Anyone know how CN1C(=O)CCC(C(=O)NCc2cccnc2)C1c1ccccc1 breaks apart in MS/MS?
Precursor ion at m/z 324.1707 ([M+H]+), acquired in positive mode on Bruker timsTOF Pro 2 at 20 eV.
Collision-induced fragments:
INTENSE (30-100%):
324.1718 / 190.1237 / 216.1028 / 185.0606
MODERATE (5-30%):
135.0562 / 293.1298 / 120.0817
FAINT (0-5%):
197.1081 / 143.0501 / 205.0982
CCS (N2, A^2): 173.3
